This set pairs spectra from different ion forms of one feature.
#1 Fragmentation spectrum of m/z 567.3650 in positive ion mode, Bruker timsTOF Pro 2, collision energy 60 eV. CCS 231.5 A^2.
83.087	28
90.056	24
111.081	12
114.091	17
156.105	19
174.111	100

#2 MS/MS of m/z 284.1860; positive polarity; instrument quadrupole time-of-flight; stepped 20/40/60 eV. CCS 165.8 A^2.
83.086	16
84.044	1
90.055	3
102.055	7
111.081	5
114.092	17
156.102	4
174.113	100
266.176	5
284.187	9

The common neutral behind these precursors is 283.1789 from 567.3650 as [2M+H]+; 283.1787 from 284.1860 as [M+H]+.
formula	C15H25NO4
fragments	from the [M+H]+ precursor, 266.176 C15H24NO3+; 174.113 C8H16NO3+; 114.092 C6H12NO+; 102.055 C4H8NO2+; 83.086 C6H11+
smiles	O=C(O)CCN(C(=O)CC1CCCC1)C1CCOCC1
